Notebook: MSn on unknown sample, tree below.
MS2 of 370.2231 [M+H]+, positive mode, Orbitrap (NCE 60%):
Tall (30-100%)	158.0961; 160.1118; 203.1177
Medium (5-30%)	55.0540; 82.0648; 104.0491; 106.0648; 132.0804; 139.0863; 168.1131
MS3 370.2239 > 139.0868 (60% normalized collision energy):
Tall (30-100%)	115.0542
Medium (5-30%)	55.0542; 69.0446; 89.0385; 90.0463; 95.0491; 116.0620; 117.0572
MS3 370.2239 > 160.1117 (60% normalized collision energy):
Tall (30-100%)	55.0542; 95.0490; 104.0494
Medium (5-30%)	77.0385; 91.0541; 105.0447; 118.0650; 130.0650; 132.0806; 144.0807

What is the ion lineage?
C20H28N5O2+ -(C13H17N3O)-> C7H11N2O+
C20H28N5O2+ -(C9H14N4O2)-> C11H14N+
- Molecular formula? C20H27N5O2
- Please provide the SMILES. Cc1noc(C2CCCN(C(=O)NCC3CCN(c4ccccc4)C3)C2)n1
